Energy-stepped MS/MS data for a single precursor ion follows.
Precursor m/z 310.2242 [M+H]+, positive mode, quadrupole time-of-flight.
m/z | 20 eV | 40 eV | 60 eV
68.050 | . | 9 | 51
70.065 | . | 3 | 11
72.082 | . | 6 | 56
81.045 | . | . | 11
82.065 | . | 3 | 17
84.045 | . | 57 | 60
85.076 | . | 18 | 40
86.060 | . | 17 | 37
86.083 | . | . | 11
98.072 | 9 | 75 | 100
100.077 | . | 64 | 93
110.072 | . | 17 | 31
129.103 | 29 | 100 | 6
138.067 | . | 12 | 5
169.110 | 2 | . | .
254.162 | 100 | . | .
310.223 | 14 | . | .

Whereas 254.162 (C11H20N5O2+) is the most intense fragment under gentle conditions, 98.072 (C4H8N3+) prevails under harsh ones.
{"fragments": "254.162 C11H20N5O2+, 138.067 C6H8N3O+, 129.103 C6H13N2O+, 110.072 C5H8N3+, 100.077 C5H10NO+, 98.072 C4H8N3+, 86.083 C4H10N2+, 86.060 C4H8NO+", "formula": "C15H27N5O2", "smiles": "Cc1cc(NC(=O)CN(C)C2CNCC2O)n(C(C)(C)C)n1", "name": "N-(1-tert-butyl-3-methyl-1H-pyrazol-5-yl)-2-{[(3S,4S)-4-hydroxypyrrolidin-3-yl](methyl)amino}acetamide"}
